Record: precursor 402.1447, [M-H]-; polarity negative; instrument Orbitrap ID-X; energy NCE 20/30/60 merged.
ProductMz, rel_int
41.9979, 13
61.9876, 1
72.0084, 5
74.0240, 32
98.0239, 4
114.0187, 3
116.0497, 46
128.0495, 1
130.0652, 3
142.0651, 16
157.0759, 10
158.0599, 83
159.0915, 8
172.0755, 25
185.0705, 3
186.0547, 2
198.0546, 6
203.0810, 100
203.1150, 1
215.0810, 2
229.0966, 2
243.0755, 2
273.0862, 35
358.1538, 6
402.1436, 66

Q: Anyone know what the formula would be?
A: C23H21N3O4
Q: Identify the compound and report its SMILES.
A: Cc1cc(=O)n(CC(=O)NC(Cc2c[nH]c3ccccc23)C(=O)O)c2ccccc12
